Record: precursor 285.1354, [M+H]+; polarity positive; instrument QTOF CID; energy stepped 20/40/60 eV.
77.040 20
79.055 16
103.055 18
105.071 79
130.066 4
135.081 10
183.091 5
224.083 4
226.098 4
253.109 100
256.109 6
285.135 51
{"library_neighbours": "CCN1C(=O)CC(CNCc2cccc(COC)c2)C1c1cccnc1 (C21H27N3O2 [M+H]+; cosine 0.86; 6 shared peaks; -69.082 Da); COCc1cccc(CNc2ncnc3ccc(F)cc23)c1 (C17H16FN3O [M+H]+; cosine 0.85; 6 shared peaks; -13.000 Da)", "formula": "C15H16N4O2", "fragments": "253.109 C14H13N4O+, 105.071 C8H9+, 77.040 C6H5+", "neutral_losses": "CH4O (methanol) to 253.109", "rdbe": "10", "smiles": "c1nc(NCc2cccc(COC)c2)c2c(C)noc2n1"}
